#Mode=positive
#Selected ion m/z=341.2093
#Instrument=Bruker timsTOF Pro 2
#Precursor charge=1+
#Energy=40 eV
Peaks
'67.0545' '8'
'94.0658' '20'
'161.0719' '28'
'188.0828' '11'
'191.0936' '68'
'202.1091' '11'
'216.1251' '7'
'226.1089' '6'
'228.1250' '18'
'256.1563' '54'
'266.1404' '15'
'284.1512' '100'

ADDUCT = [M+H]+
CANDIDATE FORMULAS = C17H28F4O2 (-1.5 ppm), C10H26ClFN10 (+1.7 ppm), C18H24N6O (+2.5 ppm), C13H30FN4O3P (-5.7 ppm), C14H30ClFN4O2 (-6.2 ppm); 33 CHNOPSFCl formulas within 10 ppm
FORMULA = C18H24N6O
NAME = N-cyclopropyl-1-[6-(3,5-dimethyl-1H-pyrazol-1-yl)pyridazin-3-yl]piperidine-3-carboxamide
SMILES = Cc1cc(C)n(-c2ccc(N3CCCC(C(=O)NC4CC4)C3)nn2)n1
